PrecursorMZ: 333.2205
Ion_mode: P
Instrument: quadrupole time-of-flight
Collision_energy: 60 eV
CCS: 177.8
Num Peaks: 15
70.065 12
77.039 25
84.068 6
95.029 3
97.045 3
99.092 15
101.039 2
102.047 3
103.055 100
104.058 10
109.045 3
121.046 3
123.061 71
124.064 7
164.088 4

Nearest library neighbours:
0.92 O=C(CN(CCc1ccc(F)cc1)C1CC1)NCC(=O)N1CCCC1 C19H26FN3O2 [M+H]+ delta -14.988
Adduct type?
[M+H]+
Assigned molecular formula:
C17H25FN6
Main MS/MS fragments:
123.061 C8H8F+, 103.055 C8H7+, 99.092 C5H11N2+, 77.039 C6H5+, 70.065 C4H8N+
Diagnostic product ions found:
109.045 = fluorobenzyl; 77.039 = phenyl
What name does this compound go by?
1-[1-(3-fluorophenyl)ethyl]-4-{[1-(propan-2-yl)-1H-1,2,3,4-tetrazol-5-yl]methyl}piperazine
Candidate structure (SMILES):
C(c1nnnn1C(C)C)N1CCN(C(C)c2cccc(F)c2)CC1
